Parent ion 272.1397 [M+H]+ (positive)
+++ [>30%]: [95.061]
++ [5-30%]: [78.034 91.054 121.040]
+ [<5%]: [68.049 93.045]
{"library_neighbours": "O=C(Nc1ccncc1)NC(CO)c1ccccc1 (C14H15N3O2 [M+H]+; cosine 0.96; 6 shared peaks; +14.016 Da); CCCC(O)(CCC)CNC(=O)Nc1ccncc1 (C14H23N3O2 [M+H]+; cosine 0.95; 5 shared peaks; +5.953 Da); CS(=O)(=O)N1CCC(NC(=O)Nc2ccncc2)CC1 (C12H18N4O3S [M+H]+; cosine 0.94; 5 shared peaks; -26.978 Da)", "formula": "C15H17N3O2", "rdbe": "9", "smiles": "O=C(Nc1ccncc1)NC(CO)Cc1ccccc1", "name": "3-[(2S)-1-hydroxy-3-phenylpropan-2-yl]-1-(pyridin-4-yl)urea", "instrument": "Bruker timsTOF Pro 2", "collision_energy": "60 eV", "ccs": "167.4"}
